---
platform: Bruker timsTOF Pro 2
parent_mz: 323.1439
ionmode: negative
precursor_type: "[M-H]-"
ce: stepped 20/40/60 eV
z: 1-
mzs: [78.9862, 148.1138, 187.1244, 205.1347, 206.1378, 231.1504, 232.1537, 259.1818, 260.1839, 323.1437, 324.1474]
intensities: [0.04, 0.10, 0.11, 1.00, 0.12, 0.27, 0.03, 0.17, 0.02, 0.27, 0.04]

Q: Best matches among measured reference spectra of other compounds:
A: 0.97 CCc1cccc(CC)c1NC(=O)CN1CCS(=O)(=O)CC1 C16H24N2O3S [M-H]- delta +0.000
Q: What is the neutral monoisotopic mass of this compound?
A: 324.1508
Q: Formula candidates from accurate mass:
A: C16H24N2O3S (+1.3 ppm), C17H17FN6 (+4.0 ppm), C21H21FO2 (-4.3 ppm), C14H23F3N2OS (+8.8 ppm); 40 CHNOPSFCl formulas within 10 ppm
Q: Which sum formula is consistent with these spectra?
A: C16H24N2O3S
Q: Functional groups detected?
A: amide; sulfone; tertiary amine; benzene ring
Q: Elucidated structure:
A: Cc1cccc(C(C)C)c1NC(=O)CN1CCS(=O)(=O)CC1
